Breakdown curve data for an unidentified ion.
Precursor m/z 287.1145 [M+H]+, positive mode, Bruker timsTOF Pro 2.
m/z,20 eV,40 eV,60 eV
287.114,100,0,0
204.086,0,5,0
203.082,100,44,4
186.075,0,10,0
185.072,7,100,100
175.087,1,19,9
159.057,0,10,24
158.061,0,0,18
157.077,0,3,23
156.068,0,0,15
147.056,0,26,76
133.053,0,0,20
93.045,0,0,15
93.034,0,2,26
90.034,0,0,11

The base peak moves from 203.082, C11H11N2O2+, at the lowest energy to 185.072, C11H9N2O+, at the highest.
FRAGMENTS: 203.082 C11H11N2O2+; 185.072 C11H9N2O+; 175.087 C10H11N2O+; 159.057 C9H7N2O+; 158.061 C10H8NO+; 157.077 C10H9N2+; 156.068 C10H8N2+; 147.056 C8H7N2O+
FORMULA: C14H14N4O3
SMILES: Cc1noc(C2CC(O)CN2c2nc3ccccc3o2)n1
